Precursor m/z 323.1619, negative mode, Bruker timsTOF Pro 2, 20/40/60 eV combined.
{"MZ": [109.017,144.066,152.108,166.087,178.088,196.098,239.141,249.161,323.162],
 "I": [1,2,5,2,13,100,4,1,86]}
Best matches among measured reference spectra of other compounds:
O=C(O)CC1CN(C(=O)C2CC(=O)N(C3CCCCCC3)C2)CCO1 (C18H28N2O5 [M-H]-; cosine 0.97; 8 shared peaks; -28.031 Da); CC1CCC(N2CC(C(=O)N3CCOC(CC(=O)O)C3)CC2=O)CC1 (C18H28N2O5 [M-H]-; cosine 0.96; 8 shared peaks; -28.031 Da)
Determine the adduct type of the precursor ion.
[M-H]-
Anyone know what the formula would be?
C16H24N2O5
Deduced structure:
O=C(O)CC1CN(C(=O)C2CC(=O)N(C3CCCC3)C2)CCO1
